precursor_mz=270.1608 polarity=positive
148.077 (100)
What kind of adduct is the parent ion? [M+H]+. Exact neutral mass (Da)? 269.1528. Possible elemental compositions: C16H19N3O (+2.6 ppm), C10H21F2N3O3 (-5.8 ppm), C9H16FN9 (+8.4 ppm); 12 CHNOPSFCl formulas within 10 ppm. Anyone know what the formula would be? C16H19N3O. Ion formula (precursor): C16H20N3O+. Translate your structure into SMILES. CN(Cc1ccccn1)C(=O)c1ccc(N(C)C)cc1. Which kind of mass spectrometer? Bruker timsTOF Pro 2. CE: 20 eV. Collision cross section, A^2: 164.7.
